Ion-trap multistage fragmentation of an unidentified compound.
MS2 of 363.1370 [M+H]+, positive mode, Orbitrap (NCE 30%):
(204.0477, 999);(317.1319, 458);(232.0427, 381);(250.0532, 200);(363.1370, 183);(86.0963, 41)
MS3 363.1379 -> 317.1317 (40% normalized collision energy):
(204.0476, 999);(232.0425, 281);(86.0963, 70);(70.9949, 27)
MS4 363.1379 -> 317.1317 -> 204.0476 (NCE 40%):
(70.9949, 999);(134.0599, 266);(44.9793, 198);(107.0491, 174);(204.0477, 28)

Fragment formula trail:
C18H23N2O4S+ -(CH2O2)-> C17H21N2O2S+ -(C6H11NO)-> C11H10NOS+
- Proposed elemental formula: C18H22N2O4S
- SMILES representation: COc1ccccc1-c1nc(CC(=O)NC(CC(C)C)C(=O)O)cs1
